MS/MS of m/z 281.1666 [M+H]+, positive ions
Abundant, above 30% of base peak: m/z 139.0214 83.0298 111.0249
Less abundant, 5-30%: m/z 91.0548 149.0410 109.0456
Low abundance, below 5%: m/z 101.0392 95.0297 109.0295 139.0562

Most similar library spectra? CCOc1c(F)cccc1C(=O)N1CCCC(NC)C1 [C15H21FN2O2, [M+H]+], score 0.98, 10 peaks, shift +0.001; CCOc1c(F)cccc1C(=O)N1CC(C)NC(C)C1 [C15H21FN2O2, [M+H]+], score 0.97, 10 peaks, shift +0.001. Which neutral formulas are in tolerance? C17H25ClO (-0.2 ppm), C15H21FN2O2 (+2.2 ppm), C15H24N2OS (-5.7 ppm); 13 CHNOPSFCl formulas within 10 ppm. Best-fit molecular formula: C15H21FN2O2. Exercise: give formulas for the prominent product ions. 149.0410 C9H6FO+; 111.0249 C6H4FO+; 109.0456 C7H6F+; 83.0298 C5H4F+. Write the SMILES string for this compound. CCOc1c(F)cccc1C(=O)N1CCC(CNC)C1. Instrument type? Bruker timsTOF Pro 2. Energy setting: 60 eV. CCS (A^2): 160.2.
